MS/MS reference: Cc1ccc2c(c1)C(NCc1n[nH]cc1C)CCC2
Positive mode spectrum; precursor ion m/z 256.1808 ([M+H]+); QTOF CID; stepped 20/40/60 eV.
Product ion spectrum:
above 30% of base peak	95.062, 105.071, 130.078, 145.102
5-30%	112.089, 115.053, 117.070, 128.063, 129.071
below 5%	77.038, 79.054, 91.054, 103.056, 143.085, 179.089
CCS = 164.0
